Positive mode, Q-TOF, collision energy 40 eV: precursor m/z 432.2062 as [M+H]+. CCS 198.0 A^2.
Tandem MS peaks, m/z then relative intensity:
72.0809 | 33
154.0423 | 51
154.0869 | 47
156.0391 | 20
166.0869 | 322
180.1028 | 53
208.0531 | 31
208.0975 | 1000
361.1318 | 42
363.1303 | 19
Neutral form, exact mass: 431.1976
Identify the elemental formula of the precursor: C23H31ClN3O3+
Exercise: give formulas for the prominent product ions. 208.0975 C11H14NO3+; 180.1028 C10H14NO2+; 166.0869 C9H12NO2+
Interpret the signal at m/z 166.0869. C9H12NO2+
Going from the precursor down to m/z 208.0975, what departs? C12H17ClN2
State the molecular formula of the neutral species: C23H30ClN3O3
In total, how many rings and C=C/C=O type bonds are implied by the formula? 10
Which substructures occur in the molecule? amide, imide, tertiary amine, benzene ring, pyrrolidine, aryl chloride
SMILES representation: O=C(CCN1C(=O)C2CCCCC2C1=O)NCC(c1ccccc1Cl)N1CCCC1
